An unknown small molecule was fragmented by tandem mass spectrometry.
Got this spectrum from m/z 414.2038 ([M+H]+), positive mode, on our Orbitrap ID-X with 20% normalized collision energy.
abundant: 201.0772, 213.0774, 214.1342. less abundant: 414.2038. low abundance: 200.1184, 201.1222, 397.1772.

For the [M+H]+ case the neutral comes to 414.2038 - 1.0073 = 413.1965 Da.
Formula: C23H23N7O, +0.3 ppm, RDBE 16 (one of 44 candidates at 5 ppm).
Key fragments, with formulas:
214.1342 C13H16N3+, loss of C10H8N4O
213.0774 C11H9N4O+, loss of C12H15N3
201.0772 C10H9N4O+, loss of C13H15N3
Q: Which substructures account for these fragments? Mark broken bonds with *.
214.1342 *CNc1cnn(-c2cc(C)ccc2C)c1C
213.0774 *Cc1nnc2n(C)c(=O)c3ccccc3n12
201.0772 *c1nnc2n(C)c(=O)c3ccccc3n12
Everything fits Cc1ccc(C)c(-n2ncc(NCc3nnc4n(C)c(=O)c5ccccc5n34)c2C)c1, a C23H23N7O molecule.
